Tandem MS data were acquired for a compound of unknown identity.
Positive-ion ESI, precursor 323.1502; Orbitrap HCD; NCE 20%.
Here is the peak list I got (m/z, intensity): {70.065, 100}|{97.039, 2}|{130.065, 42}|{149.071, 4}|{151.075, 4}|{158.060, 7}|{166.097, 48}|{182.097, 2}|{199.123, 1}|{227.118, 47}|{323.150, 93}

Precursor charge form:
[M+H]+
Determine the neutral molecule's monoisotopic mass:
322.1430
State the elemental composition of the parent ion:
C18H19N4O2+
Label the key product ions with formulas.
227.118 C14H15N2O+, 166.097 C8H12N3O+, 158.060 C10H8NO+, 130.065 C9H8N+, 70.065 C4H8N+
Which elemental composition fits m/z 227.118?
C14H15N2O+
Q: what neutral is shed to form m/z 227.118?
C4H4N2O
Diagnostic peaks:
130.065 = indolylmethyl (quinolinium), 70.065 = pyrrolinium (proline/pyrrolidine immonium)
State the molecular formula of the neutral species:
C18H18N4O2
Note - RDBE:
12
Annotated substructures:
amide; benzene ring; indole; pyrrolidine
Structure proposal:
O=C(Cc1c[nH]c2ccccc12)N1CCC(Oc2cnccn2)C1
